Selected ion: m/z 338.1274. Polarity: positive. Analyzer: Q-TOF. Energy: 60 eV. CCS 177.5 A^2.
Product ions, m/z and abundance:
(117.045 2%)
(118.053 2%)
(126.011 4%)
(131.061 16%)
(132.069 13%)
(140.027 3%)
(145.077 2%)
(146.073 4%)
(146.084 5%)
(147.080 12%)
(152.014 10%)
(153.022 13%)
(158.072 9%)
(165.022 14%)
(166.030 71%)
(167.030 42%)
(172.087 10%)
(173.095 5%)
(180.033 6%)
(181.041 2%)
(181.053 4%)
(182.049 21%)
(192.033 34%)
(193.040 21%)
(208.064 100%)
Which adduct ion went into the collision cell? [M+H]+. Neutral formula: C16H20ClN3O3. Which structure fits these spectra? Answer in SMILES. CC(OCC1CCCO1)C(=O)Nc1nc2cc(Cl)ccc2n1C. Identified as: N-(5-chloro-1-methyl-1H-1,3-benzodiazol-2-yl)-2-[(oxolan-2-yl)methoxy]propanamide.
